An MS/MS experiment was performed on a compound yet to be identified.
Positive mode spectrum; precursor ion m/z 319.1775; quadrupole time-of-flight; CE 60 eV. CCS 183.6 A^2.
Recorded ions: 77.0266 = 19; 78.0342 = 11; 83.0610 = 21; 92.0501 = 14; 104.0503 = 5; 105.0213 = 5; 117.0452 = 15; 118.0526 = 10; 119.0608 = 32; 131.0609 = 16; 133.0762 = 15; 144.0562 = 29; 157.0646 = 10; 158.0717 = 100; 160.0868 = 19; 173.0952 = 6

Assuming [M+H]+, subtracting the adduct gives 319.1775 - 1.0073 = 318.1702 Da for the neutral.
Formula: C16H22N4O3, +3.2 ppm, RDBE 8 (one of 24 candidates at 10 ppm).
Given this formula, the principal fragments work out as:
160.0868 C9H10N3+, loss of C7H13NO3
158.0717 C9H8N3+, loss of C7H15NO3
144.0562 C8H6N3+, loss of C8H17NO3
83.0610 C4H7N2+, loss of C12H16N2O3
77.0266 C5H3N+, loss of C11H20N3O3
Assign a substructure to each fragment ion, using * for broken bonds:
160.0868 *c1cc(-n2ccnc2C)ccn1
158.0717 *c1cc(-n2ccnc2C)ccn1
144.0562 *c1cc(-n2ccnc2*)ccn1
83.0610 *n1ccnc1C
Answer: C16H22N4O3, COCCN(CCOC)C(=O)c1cc(-n2ccnc2C)ccn1
